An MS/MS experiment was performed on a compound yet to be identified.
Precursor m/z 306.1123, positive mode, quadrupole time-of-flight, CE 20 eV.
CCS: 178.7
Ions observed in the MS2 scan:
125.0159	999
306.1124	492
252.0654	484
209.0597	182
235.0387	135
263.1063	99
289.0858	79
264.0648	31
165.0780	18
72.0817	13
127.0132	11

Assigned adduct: [M+H]+. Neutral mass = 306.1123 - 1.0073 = 305.1050 Da.
A 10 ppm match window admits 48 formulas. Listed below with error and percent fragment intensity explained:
C9H13F2N7O3 +0.8 ppm, 92%
C14H16ClN5O +2.2 ppm, 99%
C9H21F2N3O2S2 +2.3 ppm, 89%
C14H24ClNS2 +3.8 ppm, 84%
Top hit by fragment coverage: C14H16ClN5O [+2.2 ppm, RDBE 9]
Peak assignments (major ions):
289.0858 C14H14ClN4O+, loss of ammonia (H3N)
264.0648 C11H11ClN5O+, loss of C3H6
252.0654 C10H11ClN5O+, loss of C4H6
235.0387 C10H8ClN4O+, loss of C4H9N
209.0597 C9H10ClN4+, loss of C5H7NO
125.0159 C7H6Cl+, loss of C7H11N5O; chlorobenzyl
This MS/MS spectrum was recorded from N(CC1CC1)C(=O)Nc1ncn(Cc2ccc(Cl)cc2)n1, which has the formula C14H16ClN5O.
